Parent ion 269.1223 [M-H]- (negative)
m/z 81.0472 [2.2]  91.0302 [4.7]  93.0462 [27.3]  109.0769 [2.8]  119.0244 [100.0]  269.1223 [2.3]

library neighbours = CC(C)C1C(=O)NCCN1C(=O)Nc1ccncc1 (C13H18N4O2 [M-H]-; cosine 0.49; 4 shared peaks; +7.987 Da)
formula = C12H16F2N4O
fragments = 119.0244 C6H3N2O-; 93.0462 C5H5N2-; 91.0302 C5H3N2-
smiles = C(C(F)F)N1CCN(C(=O)Nc2cccnc2)CC1
instrument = Bruker timsTOF Pro 2
collision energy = 40 eV
ccs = 162.9
